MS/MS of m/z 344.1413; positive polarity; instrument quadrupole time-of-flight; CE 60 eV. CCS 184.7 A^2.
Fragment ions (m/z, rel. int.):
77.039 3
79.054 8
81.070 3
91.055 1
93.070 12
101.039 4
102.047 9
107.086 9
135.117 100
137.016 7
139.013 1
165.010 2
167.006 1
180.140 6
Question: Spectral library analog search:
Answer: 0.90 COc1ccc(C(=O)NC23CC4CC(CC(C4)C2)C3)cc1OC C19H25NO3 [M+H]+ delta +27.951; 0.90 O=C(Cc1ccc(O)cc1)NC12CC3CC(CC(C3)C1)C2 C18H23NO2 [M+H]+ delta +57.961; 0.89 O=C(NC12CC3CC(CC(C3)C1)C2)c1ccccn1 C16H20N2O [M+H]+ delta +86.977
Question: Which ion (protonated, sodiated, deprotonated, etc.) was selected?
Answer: [M+H-NH3]+
Question: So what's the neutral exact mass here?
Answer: 360.1605
Question: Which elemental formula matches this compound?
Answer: C20H25ClN2O2
Question: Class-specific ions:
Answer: 77.039 = phenyl
Question: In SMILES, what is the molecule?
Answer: C1C2CC3CC1CC(C(=O)NC(CC(N)=O)c1cccc(Cl)c1)(C3)C2
Question: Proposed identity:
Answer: (3R)-3-[(adamantan-1-yl)formamido]-3-(3-chlorophenyl)propanamide
